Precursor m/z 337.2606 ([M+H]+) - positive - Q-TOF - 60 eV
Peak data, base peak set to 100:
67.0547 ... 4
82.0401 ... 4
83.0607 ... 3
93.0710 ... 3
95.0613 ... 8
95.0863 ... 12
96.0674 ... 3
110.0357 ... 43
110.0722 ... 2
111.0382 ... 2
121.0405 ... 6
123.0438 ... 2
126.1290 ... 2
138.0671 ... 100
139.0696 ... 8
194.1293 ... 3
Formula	C18H32N4O2
Smiles	CCc1c(NC(=O)N(C)CC2CCCCC2O)cnn1CC(C)C
